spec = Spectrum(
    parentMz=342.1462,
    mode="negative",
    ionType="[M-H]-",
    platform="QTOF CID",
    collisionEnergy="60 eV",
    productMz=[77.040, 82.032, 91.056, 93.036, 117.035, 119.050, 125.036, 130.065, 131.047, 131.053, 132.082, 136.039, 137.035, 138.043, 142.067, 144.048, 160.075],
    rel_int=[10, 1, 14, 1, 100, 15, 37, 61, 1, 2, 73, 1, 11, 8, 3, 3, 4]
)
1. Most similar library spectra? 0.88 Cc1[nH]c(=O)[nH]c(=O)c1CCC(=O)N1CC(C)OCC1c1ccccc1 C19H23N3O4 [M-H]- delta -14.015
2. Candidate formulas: C18H21N3O4 (+0.8 ppm), C16H23F2N3OS (+1.4 ppm), C11H18FN9O3 (+5.3 ppm), C15H25N3O4S (-9.0 ppm); 52 CHNOPSFCl formulas within 10 ppm
3. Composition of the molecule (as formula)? C18H21N3O4
4. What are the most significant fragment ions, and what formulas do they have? 137.035 C6H5N2O2-; 132.082 C9H10N-; 130.065 C9H8N-; 125.036 C5H5N2O2-; 119.050 C8H7O-; 117.035 C8H5O-; 91.056 C7H7-; 77.040 C6H5-
5. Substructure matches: amide, benzene ring, morpholine, pyrimidine
6. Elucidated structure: Cc1[nH]c(=O)[nH]c(=O)c1CCC(=O)N1CCOCC1c1ccccc1
